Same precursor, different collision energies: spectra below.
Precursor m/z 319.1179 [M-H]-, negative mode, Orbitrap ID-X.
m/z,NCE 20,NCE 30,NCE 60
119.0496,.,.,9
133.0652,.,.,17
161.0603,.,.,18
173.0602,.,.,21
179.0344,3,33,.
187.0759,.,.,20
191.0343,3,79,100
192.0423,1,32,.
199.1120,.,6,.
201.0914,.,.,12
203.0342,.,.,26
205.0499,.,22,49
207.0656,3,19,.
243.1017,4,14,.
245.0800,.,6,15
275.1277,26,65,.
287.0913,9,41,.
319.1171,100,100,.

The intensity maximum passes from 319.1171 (C17H19O6-) at low energy to 191.0343 (C10H7O4-) at high energy.
1. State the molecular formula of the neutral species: C17H20O6
2. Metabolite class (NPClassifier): Polyketides; Cyclic polyketides
3. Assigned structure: COc1c(C)c2c(c(O)c1CC=C(C)CCC(=O)O)C(=O)OC2
4. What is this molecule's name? mycophenolic acid
5. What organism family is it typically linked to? Trichocomaceae
